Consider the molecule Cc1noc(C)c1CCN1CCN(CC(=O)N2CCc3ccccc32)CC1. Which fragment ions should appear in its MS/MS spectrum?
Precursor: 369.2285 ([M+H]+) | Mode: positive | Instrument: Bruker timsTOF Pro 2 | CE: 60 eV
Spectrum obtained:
{82.0661, 100}; {124.0763, 78}; {98.0846, 21}; {97.0767, 11}; {70.0662, 9}
{111.0925, 7}; {112.1000, 6}; {83.0616, 5}; {94.0658, 4}; {80.0504, 4}
{67.0427, 3}; {222.1613, 3}; {96.0812, 3}; {165.1032, 2}; {179.1189, 2}
{123.0927, 2}
CCS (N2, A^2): 188.2
